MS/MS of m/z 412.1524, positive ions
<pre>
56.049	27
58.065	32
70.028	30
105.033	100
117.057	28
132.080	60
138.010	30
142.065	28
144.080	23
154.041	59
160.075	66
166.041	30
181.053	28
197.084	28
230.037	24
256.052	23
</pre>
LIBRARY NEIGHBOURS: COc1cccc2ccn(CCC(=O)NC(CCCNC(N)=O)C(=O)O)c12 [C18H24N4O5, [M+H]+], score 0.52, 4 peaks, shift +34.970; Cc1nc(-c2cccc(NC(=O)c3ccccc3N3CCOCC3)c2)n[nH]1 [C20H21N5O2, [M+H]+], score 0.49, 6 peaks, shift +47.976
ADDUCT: [M+H]+
NEUTRAL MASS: 411.1462
CANDIDATE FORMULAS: C21H22ClN5O2 (-2.6 ppm), C12H24F3N3O9 (-3.3 ppm), C14H27ClF4N3O2P (-3.5 ppm), C15H27Cl2F4N3O (-3.9 ppm); 80 CHNOPSFCl formulas within 5 ppm
FORMULA: C21H22ClN5O2
NAME: 3-(1-{[4-(3-chlorophenyl)-1-piperazinyl]carbonyl}propyl)-1,2,3-benzotriazin-4(3H)-one
SMILES: CCC(C(=O)N1CCN(c2cccc(Cl)c2)CC1)n1nnc2ccccc2c1=O
INSTRUMENT: Orbitrap ID-X
COLLISION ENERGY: 60% (normalized)
